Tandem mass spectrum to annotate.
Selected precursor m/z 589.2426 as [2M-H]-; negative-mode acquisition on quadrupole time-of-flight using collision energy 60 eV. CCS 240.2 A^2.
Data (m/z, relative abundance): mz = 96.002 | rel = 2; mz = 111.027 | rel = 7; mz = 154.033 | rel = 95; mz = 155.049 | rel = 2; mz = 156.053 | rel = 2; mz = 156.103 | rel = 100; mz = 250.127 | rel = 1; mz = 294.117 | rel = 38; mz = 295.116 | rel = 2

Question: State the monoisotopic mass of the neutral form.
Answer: 295.1242
Question: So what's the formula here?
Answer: C15H21NO3S
Question: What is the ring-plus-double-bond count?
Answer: 6
Question: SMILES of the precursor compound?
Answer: O=C(O)CC1(NC(=O)CCc2ccsc2)CCCCC1
